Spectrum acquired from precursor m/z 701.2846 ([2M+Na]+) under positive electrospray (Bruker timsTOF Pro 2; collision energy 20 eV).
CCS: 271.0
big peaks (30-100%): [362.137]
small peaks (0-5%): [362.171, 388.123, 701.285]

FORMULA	C20H21NO4
FRAGMENTS	362.137 C20H21NNaO4+
RDBE	11
